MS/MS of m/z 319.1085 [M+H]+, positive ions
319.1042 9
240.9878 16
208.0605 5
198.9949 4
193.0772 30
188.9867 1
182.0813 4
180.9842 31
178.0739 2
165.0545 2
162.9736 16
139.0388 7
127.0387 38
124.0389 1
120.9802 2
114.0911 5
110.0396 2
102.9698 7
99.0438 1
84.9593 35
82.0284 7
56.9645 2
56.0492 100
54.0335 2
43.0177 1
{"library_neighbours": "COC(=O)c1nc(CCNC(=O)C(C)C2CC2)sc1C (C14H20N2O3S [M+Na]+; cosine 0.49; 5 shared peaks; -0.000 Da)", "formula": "C16H15FN2O4", "smiles": "Cc1cc(OC2CN(C(=O)Nc3ccccc3F)C2)cc(=O)o1", "instrument": "Orbitrap ID-X", "collision_energy": "stepped or merged NCE 15/20/60"}
